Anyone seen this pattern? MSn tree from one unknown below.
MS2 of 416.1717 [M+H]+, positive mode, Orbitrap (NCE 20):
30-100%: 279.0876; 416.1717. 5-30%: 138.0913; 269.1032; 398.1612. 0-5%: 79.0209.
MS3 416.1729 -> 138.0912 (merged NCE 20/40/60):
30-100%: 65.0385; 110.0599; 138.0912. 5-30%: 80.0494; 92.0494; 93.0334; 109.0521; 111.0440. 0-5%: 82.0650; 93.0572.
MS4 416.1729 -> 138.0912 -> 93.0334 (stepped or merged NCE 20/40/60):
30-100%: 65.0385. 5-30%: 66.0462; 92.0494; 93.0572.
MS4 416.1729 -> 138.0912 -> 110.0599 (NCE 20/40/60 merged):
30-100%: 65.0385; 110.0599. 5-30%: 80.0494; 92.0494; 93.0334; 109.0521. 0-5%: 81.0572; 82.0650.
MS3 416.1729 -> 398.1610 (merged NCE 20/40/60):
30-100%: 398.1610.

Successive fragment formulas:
C23H22N5O3+ -(C15H10N4O2)-> C8H12NO+ -(C2H7N)-> C6H5O+
C23H22N5O3+ -(C15H10N4O2)-> C8H12NO+ -(C2H4)-> C6H8NO+
C23H22N5O3+ -(H2O)-> C23H20N5O2+
FORMULA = C23H21N5O3
SMILES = CCOc1ccc(NC(=O)Cc2nnc3ccc(C(=O)Nc4ccccc4)cn23)cc1
NAME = 3-{[(4-ETHOXYPHENYL)CARBAMOYL]METHYL}-N-PHENYL-[1,2,4]TRIAZOLO[4,3-A]PYRIDINE-6-CARBOXAMIDE
